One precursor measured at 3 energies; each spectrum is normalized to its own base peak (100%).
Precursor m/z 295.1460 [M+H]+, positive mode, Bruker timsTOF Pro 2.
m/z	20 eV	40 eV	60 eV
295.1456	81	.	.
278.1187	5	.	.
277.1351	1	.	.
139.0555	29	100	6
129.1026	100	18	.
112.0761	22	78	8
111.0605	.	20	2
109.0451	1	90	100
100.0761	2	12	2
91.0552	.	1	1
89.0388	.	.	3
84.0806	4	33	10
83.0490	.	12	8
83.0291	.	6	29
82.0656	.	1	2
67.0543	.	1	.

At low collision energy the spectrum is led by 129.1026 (C6H13N2O+); at high energy, 109.0451 (C7H6F+) takes over.
Annotated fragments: 139.0555 C8H8FO+, 129.1026 C6H13N2O+, 112.0761 C6H10NO+, 111.0605 C7H8F+, 109.0451 C7H6F+, 100.0761 C5H10NO+, 84.0806 C5H10N+, 83.0490 C5H7O+
State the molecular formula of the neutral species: C15H19FN2O3
Structure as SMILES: COc1ccc(F)cc1CC(=O)N1CC(C)C(C(N)=O)C1
Substance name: (3S,4S)-1-[2-(5-fluoro-2-methoxyphenyl)acetyl]-4-methylpyrrolidine-3-carboxamide
